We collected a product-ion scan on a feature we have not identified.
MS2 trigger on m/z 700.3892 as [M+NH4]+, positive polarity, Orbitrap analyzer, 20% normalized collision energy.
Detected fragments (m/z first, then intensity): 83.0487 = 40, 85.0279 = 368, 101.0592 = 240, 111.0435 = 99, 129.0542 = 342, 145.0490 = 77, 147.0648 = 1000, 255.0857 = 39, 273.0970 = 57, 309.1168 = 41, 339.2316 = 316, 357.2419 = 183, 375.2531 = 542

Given [M+NH4]+, one obtains M = 700.3892 - 18.0338 = 682.3554 Da.
The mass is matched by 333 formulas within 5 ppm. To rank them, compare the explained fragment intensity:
C31H52FN8O4PS 0.0 ppm, 100%
C32H46N10O7 +0.4 ppm, 100%
C36H55FO9S +0.4 ppm, 100%
C35H54O13 -1.6 ppm, 100%
Candidate C35H54O13 preferred (-1.6 ppm, RDBE 9); candidates such as C32H46N10O7 achieve the same coverage only with more heteroatom kinds.
What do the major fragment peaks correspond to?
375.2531 C23H35O4+, loss of C12H23NO9
357.2419 C23H33O3+, loss of C12H25NO10
339.2316 C23H31O2+, loss of C12H27NO11
147.0648 C6H11O4+, loss of C29H47NO9
145.0490 C6H9O4+, loss of C29H49NO9
129.0542 C6H9O3+, loss of C29H49NO10
111.0435 C6H7O2+, loss of C29H51NO11
101.0592 C5H9O2+, loss of C30H49NO11
85.0279 C4H5O2+, loss of C31H53NO11
Give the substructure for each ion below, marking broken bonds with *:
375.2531 *OC1CCC2(C)C(CCC3C2CCC2(C)C(C4=CC(=O)OC4)CCC32O)C1
357.2419 *C1CCC2(C)C(CCC3C2CCC2(C)C(C4=CC(=O)OC4)CCC32O)C1
339.2316 *C1CCC2(C)C(CCC3C2CCC2(C)C(C4=CC(=O)OC4)CCC32*)C1
129.0542 *C1OC(C)C(O)C(O)C1*
Candidate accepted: CC1OC(OC2CCC3(C)C(CCC4C3CCC3(C)C(C5=CC(=O)OC5)CCC43O)C2)C(OC2OC(CO)C(O)C(O)C2O)C(O)C1O, C35H54O13.
Which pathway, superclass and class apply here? Terpenoids / Steroids
Literature-reported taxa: Digitalis lanata
